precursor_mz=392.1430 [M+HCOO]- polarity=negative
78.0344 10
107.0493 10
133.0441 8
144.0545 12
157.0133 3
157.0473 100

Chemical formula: C18H19F2N3O2
Precursor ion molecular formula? C19H20F2N3O4-
In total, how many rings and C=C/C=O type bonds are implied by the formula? 10
Structure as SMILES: O=C(NCc1ccncc1)NC1CCCc2cc(OC(F)F)ccc21
Instrument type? Bruker timsTOF Pro 2
CE: 60 eV
CCS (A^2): 194.3
